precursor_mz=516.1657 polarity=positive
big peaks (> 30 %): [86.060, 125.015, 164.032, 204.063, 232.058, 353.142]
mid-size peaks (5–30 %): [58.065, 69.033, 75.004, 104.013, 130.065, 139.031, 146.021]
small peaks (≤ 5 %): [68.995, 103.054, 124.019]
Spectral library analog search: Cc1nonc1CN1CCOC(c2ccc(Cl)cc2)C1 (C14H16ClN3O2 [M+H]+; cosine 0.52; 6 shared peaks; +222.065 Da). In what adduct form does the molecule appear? [M+H]+. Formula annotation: C27H25ClF3N3O2. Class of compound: Phenylpropanoids and polyketides / Stilbenes. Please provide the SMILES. CC(NC(=O)C(C)(C)Oc1ccc(C(F)(F)F)cn1)C(Cc1ccc(Cl)cc1)c1cccc(C#N)c1. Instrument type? Orbitrap ID-X, MSn scans merged into one pseudo-MS2. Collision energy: stepped or merged NCE 15/20/40/60.
